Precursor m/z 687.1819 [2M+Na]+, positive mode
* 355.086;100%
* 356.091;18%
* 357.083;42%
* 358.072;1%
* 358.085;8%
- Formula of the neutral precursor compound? C14H21ClN2O3S
- Instrument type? Bruker timsTOF Pro 2
- CE: 60 eV
- Collision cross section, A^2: 250.6
